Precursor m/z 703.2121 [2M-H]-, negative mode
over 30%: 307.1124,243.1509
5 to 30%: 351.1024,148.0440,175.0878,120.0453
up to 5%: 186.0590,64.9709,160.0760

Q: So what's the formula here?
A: C16H20N2O5S
Q: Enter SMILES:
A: O=C(O)C1CCCN(S(=O)(=O)C2CN(C(=O)c3ccccc3)C2)C1
Q: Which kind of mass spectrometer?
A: Bruker timsTOF Pro 2
Q: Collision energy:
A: 60 eV
Q: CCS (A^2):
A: 244.8
